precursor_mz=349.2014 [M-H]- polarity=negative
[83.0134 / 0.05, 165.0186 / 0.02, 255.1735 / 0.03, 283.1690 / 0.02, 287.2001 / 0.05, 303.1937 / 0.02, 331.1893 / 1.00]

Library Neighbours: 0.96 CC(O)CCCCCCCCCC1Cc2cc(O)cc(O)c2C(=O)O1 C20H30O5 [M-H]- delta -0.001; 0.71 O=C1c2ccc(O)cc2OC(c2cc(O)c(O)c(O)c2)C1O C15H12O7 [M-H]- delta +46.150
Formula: C20H30O5
Fragments: 331.1893 C20H27O4-, 287.2001 C19H27O2-, 255.1735 C18H23O-, 83.0134 C4H3O2-
Neutral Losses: H2O (water) to 331.1893
Class: Terpene lactones
Np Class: Terpenoids > Diterpenoids > Labdane diterpenoids
Smiles: C1(O)CCC2(C)C(CC(O)C3=CCOC3=O)C(=C)CCC2C1(C)CO
Reported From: Andrographis paniculata
Instrument: Orbitrap ID-X
Collision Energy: NCE 30%
